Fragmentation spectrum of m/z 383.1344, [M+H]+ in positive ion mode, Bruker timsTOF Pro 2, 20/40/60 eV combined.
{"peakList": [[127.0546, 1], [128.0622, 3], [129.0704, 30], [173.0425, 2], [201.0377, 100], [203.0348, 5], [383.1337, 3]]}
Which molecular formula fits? C20H19FN4OS. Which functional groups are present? amide; benzene ring; piperazine; thiophene; pyrimidine; aryl fluoride. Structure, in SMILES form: Cc1cc(C(=O)N2CCN(c3ncc(F)cn3)CC2)sc1-c1ccccc1.
